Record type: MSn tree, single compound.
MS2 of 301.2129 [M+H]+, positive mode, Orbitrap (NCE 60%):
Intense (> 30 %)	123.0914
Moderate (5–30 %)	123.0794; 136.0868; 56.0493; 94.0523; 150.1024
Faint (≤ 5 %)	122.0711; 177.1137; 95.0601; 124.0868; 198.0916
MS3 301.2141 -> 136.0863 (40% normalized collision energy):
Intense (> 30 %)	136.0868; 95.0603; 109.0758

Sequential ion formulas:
C16H25N6+ -(C9H15N3)-> C7H10N3+
Formula	C16H24N6
Smiles	Cc1nccc(N2CCN(Cc3c(C)nn(C)c3C)CC2)n1
Name	2-methyl-4-{4-[(1,3,5-trimethyl-1H-pyrazol-4-yl)methyl]piperazin-1-yl}pyrimidine
